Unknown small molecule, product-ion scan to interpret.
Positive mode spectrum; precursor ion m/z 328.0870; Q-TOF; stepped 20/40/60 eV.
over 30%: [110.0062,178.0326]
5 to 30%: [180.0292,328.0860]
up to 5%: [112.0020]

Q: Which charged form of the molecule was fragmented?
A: [M+H]+
Q: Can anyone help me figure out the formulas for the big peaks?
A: 180.0292 C9H2N5+; 178.0326 C9H8NOS+
Q: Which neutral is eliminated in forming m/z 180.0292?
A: C6H12O2S
Q: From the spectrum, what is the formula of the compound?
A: C15H13N5O2S
Q: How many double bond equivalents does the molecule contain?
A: 12
Q: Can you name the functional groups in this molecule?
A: thiophene, pyrazole, pyrimidine
Q: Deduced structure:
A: Cc1oc(-c2ccsc2)nc1Cn1cnc2c(cnn2C)c1=O
